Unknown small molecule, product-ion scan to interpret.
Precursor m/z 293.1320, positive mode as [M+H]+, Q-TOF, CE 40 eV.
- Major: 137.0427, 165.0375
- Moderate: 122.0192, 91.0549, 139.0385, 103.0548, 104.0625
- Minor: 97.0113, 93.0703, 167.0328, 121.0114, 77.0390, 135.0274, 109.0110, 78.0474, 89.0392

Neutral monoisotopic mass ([M+H]+): 293.1320 - 1.0073 = 292.1247 Da
My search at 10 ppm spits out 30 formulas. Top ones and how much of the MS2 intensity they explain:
C15H20N2O2S +0.6 ppm, 96%
C8H17FN8OS +5.9 ppm, 96%
C13H19F3N2S +9.0 ppm, 70%
C11H16N8S +9.8 ppm, 70%
Candidate C15H20N2O2S preferred (+0.6 ppm, RDBE 7); candidates such as C8H17FN8OS achieve the same coverage only with more heteroatom kinds.
Working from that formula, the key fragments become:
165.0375 C9H9OS+, loss of C6H12N2O
137.0427 C8H9S+, loss of C7H12N2O2
122.0192 C7H6S+, loss of C8H15N2O2
103.0548 C8H7+, loss of C7H14N2O2S
93.0703 C7H9+, loss of C8H12N2O2S
91.0549 C7H7+, loss of C8H14N2O2S
Identified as CSc1ccc(C)c(C(=O)NC2CCCCNC2=O)c1 (molecular formula C15H20N2O2S).
